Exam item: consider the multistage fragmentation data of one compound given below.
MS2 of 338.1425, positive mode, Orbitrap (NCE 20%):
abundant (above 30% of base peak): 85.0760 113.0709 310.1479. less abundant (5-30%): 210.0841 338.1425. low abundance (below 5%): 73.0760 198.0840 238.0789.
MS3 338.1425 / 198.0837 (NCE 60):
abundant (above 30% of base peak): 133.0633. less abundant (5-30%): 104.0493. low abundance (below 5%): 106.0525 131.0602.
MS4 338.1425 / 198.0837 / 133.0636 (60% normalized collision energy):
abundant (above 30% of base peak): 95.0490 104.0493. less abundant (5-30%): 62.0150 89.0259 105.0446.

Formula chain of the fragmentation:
C15H18F2N5O2+, minus C6H8N2O2 gives C9H10F2N3+, minus C2H3F2 gives C7H7N3+
1. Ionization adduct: [M+H]+
2. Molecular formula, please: C15H17F2N5O2
3. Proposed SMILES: O=C1CN(CC(=O)Nc2nn(CC(F)F)c3ccccc23)CCN1
4. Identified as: N-[1-(2,2-difluoroethyl)-1H-indazol-3-yl]-2-(3-oxopiperazin-1-yl)acetamide
